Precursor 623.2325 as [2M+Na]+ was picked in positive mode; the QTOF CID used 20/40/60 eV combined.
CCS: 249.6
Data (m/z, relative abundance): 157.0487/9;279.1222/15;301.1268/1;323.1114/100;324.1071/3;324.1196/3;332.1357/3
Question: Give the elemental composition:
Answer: C15H16N4O3
Question: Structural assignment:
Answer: O=C(O)C1(C(=O)Nc2ccc3[nH]nnc3c2)CC2(CCC2)C1
